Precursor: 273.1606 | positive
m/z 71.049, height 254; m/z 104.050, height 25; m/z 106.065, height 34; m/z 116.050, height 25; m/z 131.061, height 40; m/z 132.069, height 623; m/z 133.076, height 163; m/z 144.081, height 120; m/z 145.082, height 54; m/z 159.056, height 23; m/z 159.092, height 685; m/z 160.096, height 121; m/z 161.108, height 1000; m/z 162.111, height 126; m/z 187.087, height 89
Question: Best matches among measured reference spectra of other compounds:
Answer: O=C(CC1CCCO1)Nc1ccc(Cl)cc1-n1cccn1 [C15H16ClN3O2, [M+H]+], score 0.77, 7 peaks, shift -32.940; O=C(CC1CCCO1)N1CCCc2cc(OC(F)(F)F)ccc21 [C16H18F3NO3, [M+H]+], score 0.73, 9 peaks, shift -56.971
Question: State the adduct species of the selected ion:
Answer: [M+H]+
Question: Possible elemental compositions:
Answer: C13H21FN2O3 (-1.1 ppm), C16H20N2O2 (+3.1 ppm), C9H17FN8O (+8.8 ppm); 14 CHNOPSFCl formulas within 10 ppm
Question: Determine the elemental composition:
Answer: C16H20N2O2
Question: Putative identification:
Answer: N-(1-ethyl-1H-indol-5-yl)-2-(oxolan-2-yl)acetamide
Question: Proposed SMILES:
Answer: CCn1ccc2cc(NC(=O)CC3CCCO3)ccc21
Question: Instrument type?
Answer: Bruker timsTOF Pro 2
Question: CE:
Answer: 40 eV
Question: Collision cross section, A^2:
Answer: 168.2
